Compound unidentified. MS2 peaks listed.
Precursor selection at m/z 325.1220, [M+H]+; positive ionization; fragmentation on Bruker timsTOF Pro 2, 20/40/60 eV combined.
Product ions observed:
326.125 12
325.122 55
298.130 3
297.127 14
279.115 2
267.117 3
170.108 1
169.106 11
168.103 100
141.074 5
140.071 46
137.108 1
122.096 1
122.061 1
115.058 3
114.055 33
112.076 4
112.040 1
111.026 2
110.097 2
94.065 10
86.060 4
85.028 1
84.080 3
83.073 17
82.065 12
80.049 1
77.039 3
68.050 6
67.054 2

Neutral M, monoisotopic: 324.1144. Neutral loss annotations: CO (carbon monoxide) to 297.127. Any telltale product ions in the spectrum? 77.039 = phenyl. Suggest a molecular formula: C15H20N2O4S. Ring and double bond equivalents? 7. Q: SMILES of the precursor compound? O=C1OCCC1N1CCCC(NS(=O)(=O)c2ccccc2)C1.
